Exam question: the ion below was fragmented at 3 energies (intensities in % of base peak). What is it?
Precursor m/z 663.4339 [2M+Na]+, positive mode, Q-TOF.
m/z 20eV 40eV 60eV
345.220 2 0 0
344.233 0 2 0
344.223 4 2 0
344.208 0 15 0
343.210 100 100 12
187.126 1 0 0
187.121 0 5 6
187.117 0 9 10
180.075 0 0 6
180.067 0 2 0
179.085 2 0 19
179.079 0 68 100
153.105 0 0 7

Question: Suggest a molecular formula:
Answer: C17H28N4O2
Question: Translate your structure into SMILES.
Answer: CC(C)C(=O)NCCNC(=O)NC(CN(C)C)c1ccccc1
